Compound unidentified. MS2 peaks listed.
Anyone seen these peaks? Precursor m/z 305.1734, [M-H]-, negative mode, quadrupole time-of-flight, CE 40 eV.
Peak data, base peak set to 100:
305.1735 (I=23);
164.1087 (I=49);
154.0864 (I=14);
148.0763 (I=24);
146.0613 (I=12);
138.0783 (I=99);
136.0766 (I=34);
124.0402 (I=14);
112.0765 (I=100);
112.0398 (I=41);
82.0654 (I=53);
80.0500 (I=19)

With [M-H]- as the ion type, we get M = 305.1734 + 1.0073 = 306.1807.
Within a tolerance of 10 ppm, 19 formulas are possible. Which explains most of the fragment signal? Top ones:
C14H22N6O2 +0.8 ppm, 100%
C9H23ClN10 +3.6 ppm, 95%
C12H21F3N6 +8.8 ppm, 94%
Selected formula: C14H22N6O2 (error +0.8 ppm, RDBE 7).
Identify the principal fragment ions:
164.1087 C10H14NO-, loss of C4H7N5O
154.0864 C8H12NO2-, loss of C6H9N5
148.0763 C9H10NO-, loss of C5H11N5O
138.0783 C5H8N5-, loss of C9H13NO2
136.0766 C8H10NO-, loss of C6H11N5O
112.0765 C6H10NO-, loss of C8H11N5O
112.0398 C5H6NO2-, loss of C9H15N5
82.0654 C5H8N-, loss of C9H13N5O2
80.0500 C5H6N-, loss of C9H15N5O2
Annotation: CC(C)N1CC(C(=O)N2CCCC2c2nnn[nH]2)CCC1=O, C14H22N6O2
